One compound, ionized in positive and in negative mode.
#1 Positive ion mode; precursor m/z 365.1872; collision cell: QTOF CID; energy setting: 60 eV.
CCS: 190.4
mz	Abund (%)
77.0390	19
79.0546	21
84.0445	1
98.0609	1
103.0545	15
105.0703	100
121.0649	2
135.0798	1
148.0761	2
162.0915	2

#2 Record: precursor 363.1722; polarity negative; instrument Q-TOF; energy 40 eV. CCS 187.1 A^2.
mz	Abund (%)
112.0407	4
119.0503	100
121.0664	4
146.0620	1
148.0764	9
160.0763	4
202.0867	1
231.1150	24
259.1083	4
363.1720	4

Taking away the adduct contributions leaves 364.1799 from 365.1872 as [M+H]+; 364.1795 from 363.1722 as [M-H]-.
{"formula": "C22H24N2O3", "fragments": "from the [M+H]+ precursor, 105.0703 C8H9+; 103.0545 C8H7+; 79.0546 C6H7+; 77.0390 C6H5+", "smiles": "C1CC(C(=O)N2CCc3cc(O)ccc3C2)N(Cc2ccc(C)cc2)C1=O"}
